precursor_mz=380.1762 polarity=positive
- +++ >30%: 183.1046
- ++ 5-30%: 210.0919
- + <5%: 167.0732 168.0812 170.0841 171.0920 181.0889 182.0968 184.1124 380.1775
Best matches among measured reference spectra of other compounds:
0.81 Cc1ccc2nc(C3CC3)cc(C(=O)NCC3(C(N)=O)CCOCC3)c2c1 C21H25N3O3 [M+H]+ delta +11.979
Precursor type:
[M+H]+
What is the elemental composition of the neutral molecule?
C25H21N3O
What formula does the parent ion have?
C25H22N3O+
Which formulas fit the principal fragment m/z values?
210.0919 C14H12NO+, 183.1046 C13H13N+, 182.0968 C13H12N+
What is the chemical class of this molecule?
Pyridines and derivatives / Phenylpyridines
Known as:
Wnt-C59
Which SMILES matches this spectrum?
c1ncccc1-c1ccc(NC(=O)Cc2ccc(-c3ccnc(C)c3)cc2)cc1
Which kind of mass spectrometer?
Orbitrap ID-X
CE:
NCE 60
